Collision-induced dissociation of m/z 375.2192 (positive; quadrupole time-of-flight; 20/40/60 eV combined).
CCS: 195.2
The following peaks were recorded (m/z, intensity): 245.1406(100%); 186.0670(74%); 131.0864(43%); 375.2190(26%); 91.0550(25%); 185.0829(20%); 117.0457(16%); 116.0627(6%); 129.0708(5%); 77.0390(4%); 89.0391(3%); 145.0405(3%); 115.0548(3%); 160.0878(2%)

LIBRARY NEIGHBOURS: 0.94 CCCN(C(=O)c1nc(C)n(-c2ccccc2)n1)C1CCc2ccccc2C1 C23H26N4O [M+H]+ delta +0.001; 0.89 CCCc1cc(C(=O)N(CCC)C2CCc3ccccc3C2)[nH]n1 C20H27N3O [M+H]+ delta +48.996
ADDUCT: [M+H-H2O]+
NEUTRAL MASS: 392.2212
FORMULA: C23H28N4O2
FRAGMENTS: 245.1406 C13H17N4O+, 186.0670 C10H8N3O+, 117.0457 C7H5N2+, 89.0391 C7H5+, 77.0390 C6H5+
SMILES: CC1CCN(c2cc(C(=O)NC3CCN(C(=O)c4ccccc4)CC3)ccn2)C1
